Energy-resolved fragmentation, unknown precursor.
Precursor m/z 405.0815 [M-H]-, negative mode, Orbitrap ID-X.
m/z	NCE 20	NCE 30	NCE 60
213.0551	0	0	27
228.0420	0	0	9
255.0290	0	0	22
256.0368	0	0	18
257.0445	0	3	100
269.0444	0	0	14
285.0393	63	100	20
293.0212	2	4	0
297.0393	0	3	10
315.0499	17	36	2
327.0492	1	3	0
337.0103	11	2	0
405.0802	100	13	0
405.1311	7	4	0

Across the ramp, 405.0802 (C19H17O10-) is the base peak at the low end and 257.0445 (C14H9O5-) at the high end.
Question: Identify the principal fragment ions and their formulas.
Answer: 315.0499 C16H11O7-, 285.0393 C15H9O6-, 269.0444 C15H9O5-, 257.0445 C14H9O5-, 256.0368 C14H8O5-, 255.0290 C14H7O5-, 213.0551 C13H9O3-
Question: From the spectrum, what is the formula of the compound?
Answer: C19H18O10
Question: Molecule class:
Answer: Organoheterocyclic compounds > Benzopyrans > 1-benzopyrans
Question: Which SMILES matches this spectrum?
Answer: O=c1c2cc(O)ccc2oc2c(C3OC(CO)C(O)C(O)C3O)c(O)cc(O)c12
Question: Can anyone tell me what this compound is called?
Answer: Lancerin
Question: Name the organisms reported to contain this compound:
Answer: Polygala tenuifolia, Polygala caudata, Tripterospermum lanceolatum and 1 more
